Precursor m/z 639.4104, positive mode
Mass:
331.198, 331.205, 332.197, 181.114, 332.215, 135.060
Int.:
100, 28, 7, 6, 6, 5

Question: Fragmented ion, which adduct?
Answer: [2M+Na]+
Question: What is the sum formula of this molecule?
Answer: C17H28N2O3
Question: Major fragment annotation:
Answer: 331.198 C17H28N2NaO3+
Question: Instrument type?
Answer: Bruker timsTOF Pro 2
Question: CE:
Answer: 60 eV
Question: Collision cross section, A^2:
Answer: 258.8
